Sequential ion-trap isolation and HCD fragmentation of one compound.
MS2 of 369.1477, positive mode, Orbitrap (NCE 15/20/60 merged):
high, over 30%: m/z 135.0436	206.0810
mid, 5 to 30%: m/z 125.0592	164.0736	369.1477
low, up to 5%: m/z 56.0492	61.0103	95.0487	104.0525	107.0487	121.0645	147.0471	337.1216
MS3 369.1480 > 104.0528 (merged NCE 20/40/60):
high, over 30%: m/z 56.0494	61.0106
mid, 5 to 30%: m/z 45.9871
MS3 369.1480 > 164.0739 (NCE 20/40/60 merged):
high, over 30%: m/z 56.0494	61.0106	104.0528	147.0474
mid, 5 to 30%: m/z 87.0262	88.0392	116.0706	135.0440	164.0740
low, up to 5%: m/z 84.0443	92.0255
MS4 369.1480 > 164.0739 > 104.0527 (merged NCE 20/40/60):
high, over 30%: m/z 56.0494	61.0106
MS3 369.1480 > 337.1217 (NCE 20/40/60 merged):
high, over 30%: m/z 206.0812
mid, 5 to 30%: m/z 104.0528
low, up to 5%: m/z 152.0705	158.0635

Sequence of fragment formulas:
C17H25N2O5S+ -(C13H15NO5)-> C4H10NS+
C17H25N2O5S+ -(C11H11NO3)-> C6H14NO2S+ -(C2H4O2)-> C4H10NS+
C17H25N2O5S+ -(CH4O)-> C16H21N2O4S+
1. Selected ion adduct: [M+H]+
2. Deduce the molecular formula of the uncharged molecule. C17H24N2O5S
3. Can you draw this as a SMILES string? COC(=O)C(CCSC)NC(=O)CCNC(=O)c1cccc(OC)c1
